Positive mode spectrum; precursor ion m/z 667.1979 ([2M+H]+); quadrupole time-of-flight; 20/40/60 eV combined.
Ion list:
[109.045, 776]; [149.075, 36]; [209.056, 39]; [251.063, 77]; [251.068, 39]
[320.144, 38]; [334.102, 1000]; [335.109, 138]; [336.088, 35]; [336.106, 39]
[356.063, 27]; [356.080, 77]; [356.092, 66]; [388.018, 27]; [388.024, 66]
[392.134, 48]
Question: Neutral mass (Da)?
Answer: 333.0947
Question: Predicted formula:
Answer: C16H16FN3O2S
Question: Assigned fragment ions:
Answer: 334.102 C16H17FN3O2S+; 149.075 C10H10F+; 109.045 C7H6F+
Question: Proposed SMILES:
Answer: CC(=O)Nc1nc(C(=O)N(Cc2ccc(F)cc2)C2CC2)cs1
Question: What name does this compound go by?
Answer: N-cyclopropyl-2-acetamido-N-[(4-fluorophenyl)methyl]-1,3-thiazole-4-carboxamide
